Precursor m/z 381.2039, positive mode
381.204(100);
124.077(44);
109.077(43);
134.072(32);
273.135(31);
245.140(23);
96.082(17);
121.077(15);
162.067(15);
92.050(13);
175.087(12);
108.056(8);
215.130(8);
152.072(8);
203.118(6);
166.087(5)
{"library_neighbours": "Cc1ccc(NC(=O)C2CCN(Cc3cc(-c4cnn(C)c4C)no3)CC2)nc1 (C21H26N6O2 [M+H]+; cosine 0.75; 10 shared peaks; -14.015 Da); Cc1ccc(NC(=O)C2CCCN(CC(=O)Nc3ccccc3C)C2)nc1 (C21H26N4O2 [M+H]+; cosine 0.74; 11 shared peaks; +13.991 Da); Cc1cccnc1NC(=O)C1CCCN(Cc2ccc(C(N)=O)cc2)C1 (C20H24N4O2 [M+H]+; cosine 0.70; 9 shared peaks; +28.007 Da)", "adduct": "[M+H]+", "formula": "C20H24N6O2", "groups": "amide; tertiary amine; pyridine; piperidine; pyrazole", "smiles": "Cc1cccnc1NC(=O)C1CCCN(Cc2cc(-c3cnn(C)c3)no2)C1", "instrument": "Bruker timsTOF Pro 2", "collision_energy": "20/40/60 eV combined", "ccs": "193.6"}
